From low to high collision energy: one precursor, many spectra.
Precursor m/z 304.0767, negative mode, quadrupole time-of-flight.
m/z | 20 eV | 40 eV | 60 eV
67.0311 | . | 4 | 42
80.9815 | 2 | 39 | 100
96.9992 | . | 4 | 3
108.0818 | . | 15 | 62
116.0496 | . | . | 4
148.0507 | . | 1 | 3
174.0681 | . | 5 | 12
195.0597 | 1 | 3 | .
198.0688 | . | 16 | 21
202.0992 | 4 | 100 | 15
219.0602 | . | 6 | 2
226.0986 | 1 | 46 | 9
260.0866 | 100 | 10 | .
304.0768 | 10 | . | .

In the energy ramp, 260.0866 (C13H14N3OS-) starts as the base peak and 80.9815 (C4HS-) ends as it.
1. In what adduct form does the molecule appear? [M-H]-
2. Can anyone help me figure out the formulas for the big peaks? 260.0866 C13H14N3OS-; 80.9815 C4HS-; 67.0311 C3H3N2-
3. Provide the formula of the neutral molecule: C14H15N3O3S
4. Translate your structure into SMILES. O=C(O)c1csc(NC(=O)c2ccnn2CC2CCC2)c1
